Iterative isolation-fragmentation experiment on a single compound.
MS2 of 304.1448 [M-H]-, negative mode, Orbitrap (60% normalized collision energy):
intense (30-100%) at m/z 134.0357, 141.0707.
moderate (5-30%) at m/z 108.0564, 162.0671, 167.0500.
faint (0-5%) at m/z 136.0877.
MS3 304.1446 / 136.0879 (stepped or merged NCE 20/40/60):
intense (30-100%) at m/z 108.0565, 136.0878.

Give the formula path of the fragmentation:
C19H18N3O-, minus C12H8O gives C7H10N3-
Formula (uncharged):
C19H19N3O
Top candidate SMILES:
O=C(Cc1ccc2ccccc2c1)Nc1cc(C2CCC2)[nH]n1
Record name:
CDK5 inhibitor 20-223
